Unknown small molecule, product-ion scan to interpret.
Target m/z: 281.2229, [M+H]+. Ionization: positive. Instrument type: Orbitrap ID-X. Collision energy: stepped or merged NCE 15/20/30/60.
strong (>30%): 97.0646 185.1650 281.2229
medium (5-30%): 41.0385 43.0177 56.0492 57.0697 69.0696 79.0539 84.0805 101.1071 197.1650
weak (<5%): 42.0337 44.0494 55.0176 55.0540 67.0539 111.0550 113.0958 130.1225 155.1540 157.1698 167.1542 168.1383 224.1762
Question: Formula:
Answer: C16H28N2O2
Question: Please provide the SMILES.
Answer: C1CC(NC(=O)C2CC2(C)C)CCN1C(=O)CC(C)C
